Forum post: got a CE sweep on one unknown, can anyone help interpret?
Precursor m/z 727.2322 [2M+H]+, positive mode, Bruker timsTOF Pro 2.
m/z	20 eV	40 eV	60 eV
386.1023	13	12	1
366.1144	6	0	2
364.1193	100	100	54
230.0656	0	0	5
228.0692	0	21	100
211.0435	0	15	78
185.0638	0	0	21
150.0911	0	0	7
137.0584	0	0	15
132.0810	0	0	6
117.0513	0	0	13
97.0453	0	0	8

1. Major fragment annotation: 228.0692 C10H14NO3S+; 137.0584 C6H8F3+; 117.0513 C6H7F2+
2. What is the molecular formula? C16H20F3NO3S
3. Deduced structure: Cc1cc(S(C)(=O)=O)cc(C(=O)NC(C)(C2CC2)C(F)(F)F)c1C
